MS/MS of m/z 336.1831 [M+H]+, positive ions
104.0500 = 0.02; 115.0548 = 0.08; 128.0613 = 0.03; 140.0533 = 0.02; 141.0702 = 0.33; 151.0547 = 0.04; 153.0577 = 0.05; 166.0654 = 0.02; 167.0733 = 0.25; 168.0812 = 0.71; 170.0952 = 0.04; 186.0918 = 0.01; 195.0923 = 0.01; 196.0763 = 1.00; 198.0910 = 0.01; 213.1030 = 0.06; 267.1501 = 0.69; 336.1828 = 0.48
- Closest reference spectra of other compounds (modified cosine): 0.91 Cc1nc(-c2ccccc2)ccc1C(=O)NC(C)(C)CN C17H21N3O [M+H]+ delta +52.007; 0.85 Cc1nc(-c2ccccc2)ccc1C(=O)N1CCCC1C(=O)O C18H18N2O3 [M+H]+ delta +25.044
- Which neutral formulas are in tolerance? C8H24ClF2N9O (-0.6 ppm), C11H25F4N5S (-2.6 ppm), C19H21N5O (+3.6 ppm), C14H27FN3O3P (-4.7 ppm), C11H25N7O3S (+5.6 ppm); 25 CHNOPSFCl formulas within 10 ppm
- What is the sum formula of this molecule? C19H21N5O
- Report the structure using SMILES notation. Cc1nc(-c2ccccc2)ccc1C(=O)NC(C)C(C)n1cncn1
- MS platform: Bruker timsTOF Pro 2
- Collision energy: 20/40/60 eV combined
